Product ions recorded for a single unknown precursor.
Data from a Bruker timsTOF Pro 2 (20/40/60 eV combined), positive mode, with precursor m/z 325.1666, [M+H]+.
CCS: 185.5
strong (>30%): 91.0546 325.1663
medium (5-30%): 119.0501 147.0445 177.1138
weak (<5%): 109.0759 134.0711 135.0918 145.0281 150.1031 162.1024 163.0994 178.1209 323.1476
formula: C18H20N4O2
smiles: CN(C)c1cc2c(nn1)CCN(C(=O)c1ccc3c(c1)COC3)C2
